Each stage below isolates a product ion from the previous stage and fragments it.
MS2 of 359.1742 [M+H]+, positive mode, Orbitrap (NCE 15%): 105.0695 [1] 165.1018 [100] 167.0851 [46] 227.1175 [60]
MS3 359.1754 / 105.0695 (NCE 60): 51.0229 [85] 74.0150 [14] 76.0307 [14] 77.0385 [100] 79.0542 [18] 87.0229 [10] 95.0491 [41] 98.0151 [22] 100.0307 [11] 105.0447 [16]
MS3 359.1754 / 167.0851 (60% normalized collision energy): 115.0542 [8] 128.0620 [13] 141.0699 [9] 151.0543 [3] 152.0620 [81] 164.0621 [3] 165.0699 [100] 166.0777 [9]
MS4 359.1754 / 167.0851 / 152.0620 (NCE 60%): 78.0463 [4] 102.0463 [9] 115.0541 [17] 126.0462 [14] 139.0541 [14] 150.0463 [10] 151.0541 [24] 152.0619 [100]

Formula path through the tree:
C23H23N2O2+, minus C15H14N2O2 gives C8H9+
C23H23N2O2+, minus C10H12N2O2 gives C13H11+, minus CH3 gives C12H8+
formula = C23H22N2O2
class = Benzenoids > Benzene and substituted derivatives > Diphenylmethanes
smiles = C(CC(=O)NNC(=O)C(c1ccccc1)c1ccccc1)c1ccccc1
